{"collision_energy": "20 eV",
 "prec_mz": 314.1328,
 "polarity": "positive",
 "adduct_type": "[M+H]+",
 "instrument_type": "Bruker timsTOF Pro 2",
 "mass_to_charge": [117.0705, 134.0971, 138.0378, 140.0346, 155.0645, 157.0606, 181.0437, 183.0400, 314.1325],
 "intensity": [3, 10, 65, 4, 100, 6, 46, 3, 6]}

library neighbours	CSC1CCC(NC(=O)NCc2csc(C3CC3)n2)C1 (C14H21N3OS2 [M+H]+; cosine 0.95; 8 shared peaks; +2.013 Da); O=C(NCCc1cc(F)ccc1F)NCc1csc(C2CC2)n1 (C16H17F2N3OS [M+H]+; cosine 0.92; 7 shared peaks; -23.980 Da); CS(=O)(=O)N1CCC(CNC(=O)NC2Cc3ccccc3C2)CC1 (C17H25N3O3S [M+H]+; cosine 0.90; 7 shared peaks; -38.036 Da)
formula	C17H19N3OS
groups	urea; benzene ring; thiazole
smiles	O=C(NCc1nc(C2CC2)cs1)NC1Cc2ccccc2C1
name	3-[(4-cyclopropyl-1,3-thiazol-2-yl)methyl]-1-(2,3-dihydro-1H-inden-2-yl)urea
